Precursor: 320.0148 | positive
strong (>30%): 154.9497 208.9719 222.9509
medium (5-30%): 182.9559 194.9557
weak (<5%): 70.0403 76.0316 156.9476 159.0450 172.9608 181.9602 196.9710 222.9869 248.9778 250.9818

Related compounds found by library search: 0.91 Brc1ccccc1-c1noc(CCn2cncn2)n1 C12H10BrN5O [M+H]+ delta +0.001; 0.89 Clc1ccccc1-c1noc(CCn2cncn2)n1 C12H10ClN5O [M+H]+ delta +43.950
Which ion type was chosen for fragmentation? [M+H]+
Exact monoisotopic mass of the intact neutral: 319.0069
Identify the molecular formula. C12H10BrN5O
Fragment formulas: 222.9509 C8H4BrN2O+, 208.9719 C8H6BrN2+, 154.9497 C6H4Br+
Groups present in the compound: benzene ring, aryl bromide
Propose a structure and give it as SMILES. Brc1cccc(-c2noc(CCn3cncn3)n2)c1
Instrument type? Bruker timsTOF Pro 2
Which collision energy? 40 eV
CCS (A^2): 169.3
